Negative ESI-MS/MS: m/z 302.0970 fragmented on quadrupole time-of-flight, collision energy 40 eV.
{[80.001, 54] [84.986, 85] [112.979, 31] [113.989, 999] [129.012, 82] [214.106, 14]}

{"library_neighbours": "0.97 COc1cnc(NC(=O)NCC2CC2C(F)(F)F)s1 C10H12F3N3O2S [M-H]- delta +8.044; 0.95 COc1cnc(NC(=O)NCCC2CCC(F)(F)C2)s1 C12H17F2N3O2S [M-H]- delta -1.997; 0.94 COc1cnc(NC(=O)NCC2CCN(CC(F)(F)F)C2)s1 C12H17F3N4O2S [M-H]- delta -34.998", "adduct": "[M-H]-", "neutral_mass": "303.1041", "candidate_formulas": "C15H17N3O2S (+0.4 ppm), C10H18ClN7S (+3.2 ppm), C8H20ClFN5O2P (+5.1 ppm), C8H14FN9OS (+5.5 ppm), C13H16F3N3S (+8.5 ppm); 45 CHNOPSFCl formulas within 10 ppm", "formula": "C15H17N3O2S", "fragments": "129.012 C4H5N2OS-; 113.989 C3H2N2OS-; 84.986 C2HN2S-", "groups": "methoxy, urea, benzene ring, thiazole", "smiles": "COc1cnc(NC(=O)NC2CCc3ccccc3C2)s1"}
